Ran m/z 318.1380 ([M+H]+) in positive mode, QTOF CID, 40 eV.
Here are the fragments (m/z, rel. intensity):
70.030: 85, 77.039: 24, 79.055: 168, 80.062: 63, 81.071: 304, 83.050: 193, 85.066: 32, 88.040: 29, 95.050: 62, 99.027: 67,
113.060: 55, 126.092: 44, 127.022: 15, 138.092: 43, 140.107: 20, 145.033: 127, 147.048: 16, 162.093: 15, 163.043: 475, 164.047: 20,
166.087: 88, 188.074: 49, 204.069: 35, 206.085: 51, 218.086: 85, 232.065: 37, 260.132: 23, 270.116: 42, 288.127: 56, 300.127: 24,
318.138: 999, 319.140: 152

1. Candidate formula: C14H23NO5S
2. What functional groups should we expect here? amide; morpholine
3. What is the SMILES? S1(=O)(=O)CCC2(CC1)CN(C(=O)C1(CC)COC1)CCO2
